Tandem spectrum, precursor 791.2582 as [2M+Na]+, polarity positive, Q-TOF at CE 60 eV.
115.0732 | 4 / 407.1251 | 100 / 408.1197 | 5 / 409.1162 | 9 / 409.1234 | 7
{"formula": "C17H24N2O6S", "precursor_ion": "C34H48N4NaO12S2+", "groups": "carboxylic acid; amide; sulfonamide; benzene ring; piperidine", "smiles": "CCS(=O)(=O)N(C)C1CCN(C(=O)c2cccc(OCC(=O)O)c2)CC1"}
